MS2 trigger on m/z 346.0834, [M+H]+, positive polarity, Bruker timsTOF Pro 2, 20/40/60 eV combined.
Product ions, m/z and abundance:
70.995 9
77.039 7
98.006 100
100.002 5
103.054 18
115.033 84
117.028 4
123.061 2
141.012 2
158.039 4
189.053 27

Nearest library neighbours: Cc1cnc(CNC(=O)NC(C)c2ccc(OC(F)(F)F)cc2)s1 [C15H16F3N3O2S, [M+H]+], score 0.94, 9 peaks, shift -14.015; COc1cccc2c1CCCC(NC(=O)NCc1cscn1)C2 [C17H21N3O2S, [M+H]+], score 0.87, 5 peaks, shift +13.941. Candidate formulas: C14H14F3N3O2S (+0.7 ppm), C10H17ClF5NO4 (-1.5 ppm), C13H16ClN3O6 (+9.7 ppm); 95 CHNOPSFCl formulas within 10 ppm. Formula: C14H14F3N3O2S. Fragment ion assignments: 189.053 C9H8F3O+, 115.033 C4H7N2S+, 98.006 C4H4NS+. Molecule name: 3-[(1,3-thiazol-4-yl)methyl]-1-[(1S)-1-[4-(trifluoromethoxy)phenyl]ethyl]urea. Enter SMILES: CC(NC(=O)NCc1cscn1)c1ccc(OC(F)(F)F)cc1.
